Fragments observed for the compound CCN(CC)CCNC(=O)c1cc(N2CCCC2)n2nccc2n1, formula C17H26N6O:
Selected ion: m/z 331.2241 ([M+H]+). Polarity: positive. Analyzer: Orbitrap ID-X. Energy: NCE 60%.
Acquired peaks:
strong (>30%): 142.0862 205.1085 258.1351
medium (5-30%): 70.0650 100.1119 121.0759 135.0916 187.0979 214.1089
weak (<5%): 44.0495 72.0806 82.0649 94.0650 98.0599 118.0399 172.0616
